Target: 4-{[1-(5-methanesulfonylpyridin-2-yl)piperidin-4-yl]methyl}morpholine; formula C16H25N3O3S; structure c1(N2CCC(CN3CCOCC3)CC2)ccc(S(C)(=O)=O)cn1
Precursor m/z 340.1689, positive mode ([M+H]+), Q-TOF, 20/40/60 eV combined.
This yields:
106.053; 2.9 | 146.084; 2.7 | 174.116; 6.4 | 185.039; 14.3 | 199.054; 5.3 | 225.069; 3.9 | 253.101; 100.0 | 340.169; 21.0
